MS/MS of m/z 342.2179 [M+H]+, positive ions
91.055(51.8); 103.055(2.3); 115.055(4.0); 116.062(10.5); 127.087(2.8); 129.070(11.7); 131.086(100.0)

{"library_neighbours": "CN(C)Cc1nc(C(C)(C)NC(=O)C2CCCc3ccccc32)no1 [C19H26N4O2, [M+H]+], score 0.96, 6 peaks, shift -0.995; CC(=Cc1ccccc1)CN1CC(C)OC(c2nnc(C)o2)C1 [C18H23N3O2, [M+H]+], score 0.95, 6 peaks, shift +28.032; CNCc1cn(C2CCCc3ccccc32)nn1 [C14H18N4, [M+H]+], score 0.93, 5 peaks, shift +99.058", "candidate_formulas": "C20H27N3O2 (+0.9 ppm), C14H33Cl2N5 (-2.0 ppm), C19H32ClNO2 (-4.5 ppm); 28 CHNOPSFCl formulas within 10 ppm", "formula": "C20H27N3O2", "smiles": "O=C(NC(c1ccccc1)C1CC1)N1CCCN(C(=O)C2CC2)CC1", "instrument": "Bruker timsTOF Pro 2", "collision_energy": "40 eV", "ccs": "179.2"}
